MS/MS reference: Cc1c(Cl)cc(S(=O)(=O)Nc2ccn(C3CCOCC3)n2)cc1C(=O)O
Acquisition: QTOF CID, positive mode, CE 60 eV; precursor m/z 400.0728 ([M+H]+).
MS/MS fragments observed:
83.049(100)  152.003(80)  206.049(64)  216.973(59)  130.067(54)  96.056(48)  179.038(45)  77.040(36)  171.079(35)  169.006(34)  95.048(28)  82.041(27)  94.041(26)  232.027(24)  124.009(23)  122.999(22)
Ion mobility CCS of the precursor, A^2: 188.2
